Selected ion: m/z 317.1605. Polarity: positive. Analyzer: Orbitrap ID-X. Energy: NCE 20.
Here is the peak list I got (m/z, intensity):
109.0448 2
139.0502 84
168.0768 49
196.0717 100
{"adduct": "[M+H]+", "fragments": "196.0717 C8H10N3O3+, 168.0768 C7H10N3O2+, 139.0502 C6H7N2O2+", "formula": "C16H20N4O3", "groups": "amide; methoxy; benzene ring; pyrazole", "smiles": "COc1nn(C)cc1C(=O)NCC(=O)Nc1cccc(C)c1C"}
